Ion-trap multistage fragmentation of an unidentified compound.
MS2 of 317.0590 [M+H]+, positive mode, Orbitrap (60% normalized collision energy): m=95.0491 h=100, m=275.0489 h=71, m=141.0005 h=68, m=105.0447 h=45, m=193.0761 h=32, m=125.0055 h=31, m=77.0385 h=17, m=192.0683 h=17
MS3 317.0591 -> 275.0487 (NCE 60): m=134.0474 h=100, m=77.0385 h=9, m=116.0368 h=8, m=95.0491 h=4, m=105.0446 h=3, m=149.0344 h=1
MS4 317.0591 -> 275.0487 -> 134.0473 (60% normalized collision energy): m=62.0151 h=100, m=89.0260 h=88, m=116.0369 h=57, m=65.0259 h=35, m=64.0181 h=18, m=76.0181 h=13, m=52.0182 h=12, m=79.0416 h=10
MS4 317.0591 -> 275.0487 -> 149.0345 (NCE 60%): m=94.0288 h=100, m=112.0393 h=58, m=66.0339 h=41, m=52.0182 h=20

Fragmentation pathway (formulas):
C15H13N2O4S+ -(C2H2O)-> C13H11N2O3S+ -(C6H5O2S)-> C7H6N2O+
What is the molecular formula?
C15H12N2O4S
Structure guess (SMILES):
COC(=O)c1ccc2c(ccn2S(=O)(=O)c2ccccc2)n1
